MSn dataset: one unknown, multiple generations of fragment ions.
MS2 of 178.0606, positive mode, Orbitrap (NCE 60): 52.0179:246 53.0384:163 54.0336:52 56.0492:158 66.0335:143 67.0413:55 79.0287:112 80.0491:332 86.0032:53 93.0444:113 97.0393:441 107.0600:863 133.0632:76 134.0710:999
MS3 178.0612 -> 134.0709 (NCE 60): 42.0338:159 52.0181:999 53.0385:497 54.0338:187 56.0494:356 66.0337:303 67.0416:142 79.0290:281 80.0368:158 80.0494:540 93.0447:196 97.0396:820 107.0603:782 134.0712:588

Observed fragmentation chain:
C8H8N3O2+ -(CO2)-> C7H8N3+
What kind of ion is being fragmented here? [M+H]+. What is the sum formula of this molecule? C8H7N3O2. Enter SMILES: Cc1cn2ccnc(C(=O)O)c2n1.
